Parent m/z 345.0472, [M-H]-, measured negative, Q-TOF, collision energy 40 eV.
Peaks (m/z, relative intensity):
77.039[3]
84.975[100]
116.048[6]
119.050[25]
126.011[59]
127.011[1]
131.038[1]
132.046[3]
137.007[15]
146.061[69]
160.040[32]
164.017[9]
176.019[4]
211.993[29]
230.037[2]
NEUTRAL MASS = 346.0543
PRECURSOR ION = C17H14ClN2O2S-
FRAGMENTS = 211.993 C9H7ClNOS-, 160.040 C9H6NO2-, 146.061 C9H8NO-, 126.011 C6H5ClN-, 84.975 C3HOS-
FORMULA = C17H15ClN2O2S
RDBE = 11
GROUPS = amide; thioether; benzene ring; aryl chloride
SMILES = O=C(Nc1ccccc1Cl)C1CSCN1C(=O)c1ccccc1
